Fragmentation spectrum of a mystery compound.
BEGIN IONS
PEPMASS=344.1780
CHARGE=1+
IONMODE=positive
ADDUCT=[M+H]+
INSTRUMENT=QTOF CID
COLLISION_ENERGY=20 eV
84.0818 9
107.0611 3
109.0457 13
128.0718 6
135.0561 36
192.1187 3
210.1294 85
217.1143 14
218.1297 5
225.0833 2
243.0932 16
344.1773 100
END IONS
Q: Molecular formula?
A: C19H22FN3O2
Q: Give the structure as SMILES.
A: O=C(c1c[nH]nc1C1CC1)N1CCCC(OCc2ccccc2F)C1
